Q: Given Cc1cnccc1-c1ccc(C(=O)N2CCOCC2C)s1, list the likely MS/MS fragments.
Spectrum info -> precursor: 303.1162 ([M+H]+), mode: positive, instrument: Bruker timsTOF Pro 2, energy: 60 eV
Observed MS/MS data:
91.0553 (10), 117.0577 (13), 118.0659 (100), 130.0659 (47), 134.0189 (5), 142.0656 (7), 143.0735 (12), 150.0373 (4), 160.0221 (5), 161.0296 (4), 174.0378 (31), 175.0453 (28), 176.0535 (88), 189.0606 (7), 202.0686 (4), 204.0484 (5)
